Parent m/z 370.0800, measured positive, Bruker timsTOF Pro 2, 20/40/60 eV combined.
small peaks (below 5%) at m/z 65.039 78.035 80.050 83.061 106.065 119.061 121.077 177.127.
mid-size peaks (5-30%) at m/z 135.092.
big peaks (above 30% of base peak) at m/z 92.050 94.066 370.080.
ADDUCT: [M+H]+
NEUTRAL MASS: 369.0714
PRECURSOR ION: C16H18ClFN3O2S+
FRAGMENTS: 135.092 C8H11N2+
FORMULA: C16H17ClFN3O2S
RDBE: 9
GROUPS: tertiary amine, sulfonamide, benzene ring, pyridine, piperazine, aryl fluoride, aryl chloride
SMILES: O=S(=O)(c1cc(F)ccc1Cl)N1CCN(Cc2cccnc2)CC1
NAME: 1-(2-chloro-5-fluorobenzenesulfonyl)-4-[(pyridin-3-yl)methyl]piperazine
